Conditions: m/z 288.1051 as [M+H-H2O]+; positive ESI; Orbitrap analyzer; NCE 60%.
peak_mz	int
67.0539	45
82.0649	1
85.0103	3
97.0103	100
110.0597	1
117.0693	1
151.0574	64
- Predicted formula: C16H19NO3S
- Report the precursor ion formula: C16H18NO2S+
- Translate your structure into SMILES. c1cc(C(O)CNC(=O)C2(c3cccs3)CCCC2)co1
